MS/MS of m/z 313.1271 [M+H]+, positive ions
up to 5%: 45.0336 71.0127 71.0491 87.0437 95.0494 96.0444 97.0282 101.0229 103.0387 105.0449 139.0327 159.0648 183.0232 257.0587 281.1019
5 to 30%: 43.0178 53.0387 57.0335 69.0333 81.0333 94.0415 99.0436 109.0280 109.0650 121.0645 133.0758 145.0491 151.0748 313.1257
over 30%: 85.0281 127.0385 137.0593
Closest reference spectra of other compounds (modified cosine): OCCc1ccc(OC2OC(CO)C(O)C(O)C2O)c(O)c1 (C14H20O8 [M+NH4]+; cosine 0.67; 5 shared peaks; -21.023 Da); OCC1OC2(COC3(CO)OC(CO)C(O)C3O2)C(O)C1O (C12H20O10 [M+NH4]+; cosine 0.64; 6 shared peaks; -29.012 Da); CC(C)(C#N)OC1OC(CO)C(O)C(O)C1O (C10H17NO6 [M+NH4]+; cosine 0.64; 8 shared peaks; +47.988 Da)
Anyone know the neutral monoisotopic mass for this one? 312.1209
So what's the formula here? C15H20O7
Report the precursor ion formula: C15H21O7+
Give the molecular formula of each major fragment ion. 145.0491 C6H9O4+; 137.0593 C8H9O2+; 127.0385 C6H7O3+; 109.0650 C7H9O+; 85.0281 C4H5O2+
Propose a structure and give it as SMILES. COc1ccc(C2OCC3OC(OC)C(O)C(O)C3O2)cc1
MS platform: Orbitrap ID-X
Collision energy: merged NCE 15/20/60
